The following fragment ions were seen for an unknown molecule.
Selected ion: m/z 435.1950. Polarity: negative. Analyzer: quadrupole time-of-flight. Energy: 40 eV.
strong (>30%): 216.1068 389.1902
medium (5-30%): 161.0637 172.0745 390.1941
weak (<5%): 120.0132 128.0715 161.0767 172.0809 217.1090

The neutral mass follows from [M+HCOO]- as 435.1950 - 44.9982 = 390.1968 Da.
Accurate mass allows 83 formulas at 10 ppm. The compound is C21H30N2O3S (-2.3 ppm, 8 rings plus double bonds).
Subformula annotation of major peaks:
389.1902 C21H29N2O3S-, loss of formic acid from the adduct (CH2O2)
216.1068 C10H18NO2S-, loss of C12H13NO3
161.0637 C7H13O2S-, loss of C15H18N2O3
Verdict: O=C(NC1CC1)c1ccc(CN(C2CC2)S(=O)(=O)CC2CCCCC2)cc1 (formula C21H30N2O3S).
